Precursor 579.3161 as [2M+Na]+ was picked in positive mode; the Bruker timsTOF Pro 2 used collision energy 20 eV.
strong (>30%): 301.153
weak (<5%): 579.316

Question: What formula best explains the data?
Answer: C15H22N2O3
Question: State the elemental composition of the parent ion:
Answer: C30H44N4NaO6+
Question: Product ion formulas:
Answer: 301.153 C15H22N2NaO3+
